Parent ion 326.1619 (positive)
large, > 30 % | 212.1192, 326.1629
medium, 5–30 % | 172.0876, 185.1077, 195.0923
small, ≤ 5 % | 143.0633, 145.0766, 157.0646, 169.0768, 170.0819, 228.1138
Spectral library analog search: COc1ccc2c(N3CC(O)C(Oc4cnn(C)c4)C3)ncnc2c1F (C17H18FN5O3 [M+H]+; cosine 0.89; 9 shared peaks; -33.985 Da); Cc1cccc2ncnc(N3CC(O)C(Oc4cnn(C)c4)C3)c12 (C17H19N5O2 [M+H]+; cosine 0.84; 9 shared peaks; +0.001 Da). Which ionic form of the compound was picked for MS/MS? [M+H]+. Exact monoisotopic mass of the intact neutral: 325.1539. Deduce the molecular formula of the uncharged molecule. C17H19N5O2. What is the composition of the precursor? C17H20N5O2+. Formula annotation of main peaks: 212.1192 C13H14N3+, 195.0923 C13H11N2+, 172.0876 C10H10N3+, 169.0768 C11H9N2+, 145.0766 C9H9N2+. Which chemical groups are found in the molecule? alcohol; benzene ring; pyrrolidine; pyrazole; pyrimidine. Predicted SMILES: Cc1ccc2ncnc(N3CC(O)C(Oc4cnn(C)c4)C3)c2c1. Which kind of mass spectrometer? Bruker timsTOF Pro 2. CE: stepped 20/40/60 eV. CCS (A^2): 181.2.
